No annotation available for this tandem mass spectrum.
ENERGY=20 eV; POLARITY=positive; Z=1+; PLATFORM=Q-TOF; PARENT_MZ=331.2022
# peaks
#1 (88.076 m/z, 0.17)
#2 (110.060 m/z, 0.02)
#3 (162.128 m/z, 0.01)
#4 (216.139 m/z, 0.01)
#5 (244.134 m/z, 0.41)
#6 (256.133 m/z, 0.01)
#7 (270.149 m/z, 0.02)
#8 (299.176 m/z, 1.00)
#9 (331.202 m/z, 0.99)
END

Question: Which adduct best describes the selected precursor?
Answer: [M+H]+
Question: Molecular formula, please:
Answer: C19H26N2O3
Question: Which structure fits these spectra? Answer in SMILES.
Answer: COCCN1CC(C(=O)N2CCC(Cc3ccccc3)C2)CC1=O
Question: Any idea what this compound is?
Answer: 4-(3-benzylpyrrolidine-1-carbonyl)-1-(2-methoxyethyl)pyrrolidin-2-one
